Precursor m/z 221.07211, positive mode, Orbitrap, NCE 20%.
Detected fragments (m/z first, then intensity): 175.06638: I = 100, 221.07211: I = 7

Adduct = [M+H]+
Neutral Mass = 220.0648
Formula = C11H9FN2O2
Fragments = 175.06638 C10H8FN2+
Groups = carboxylic acid, benzene ring, pyrazole, aryl fluoride
Smiles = O=C(O)Cc1ccn(-c2ccc(F)cc2)n1
